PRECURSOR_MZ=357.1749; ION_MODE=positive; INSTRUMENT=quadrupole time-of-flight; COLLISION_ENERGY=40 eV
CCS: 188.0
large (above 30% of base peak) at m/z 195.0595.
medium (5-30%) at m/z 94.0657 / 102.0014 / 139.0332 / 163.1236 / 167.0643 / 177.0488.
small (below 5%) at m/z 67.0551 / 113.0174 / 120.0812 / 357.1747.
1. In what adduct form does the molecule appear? [M+H]+
2. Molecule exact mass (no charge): 356.1671
3. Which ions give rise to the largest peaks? 195.0595 C9H11N2OS+, 177.0488 C9H9N2S+, 167.0643 C8H11N2S+, 163.1236 C10H15N2+, 139.0332 C6H7N2S+, 113.0174 C4H5N2S+, 94.0657 C6H8N+
4. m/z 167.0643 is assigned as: C8H11N2S+
5. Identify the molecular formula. C19H24N4OS
6. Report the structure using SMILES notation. c1ccc(N2CCN(C(=O)C3CCN(c4nccs4)CC3)CC2)cc1
